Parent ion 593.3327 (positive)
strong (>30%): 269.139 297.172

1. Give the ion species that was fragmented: [2M+H]+
2. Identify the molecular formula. C17H20N4O
3. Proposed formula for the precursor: C34H41N8O2+
4. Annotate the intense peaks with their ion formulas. 297.172 C17H21N4O+; 269.139 C15H17N4O+
5. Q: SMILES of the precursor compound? O=C(Nc1ccc(-c2nnc3n2CCCC3)cc1)C1CCC1
6. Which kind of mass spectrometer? Bruker timsTOF Pro 2
7. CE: 60 eV
8. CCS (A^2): 252.8
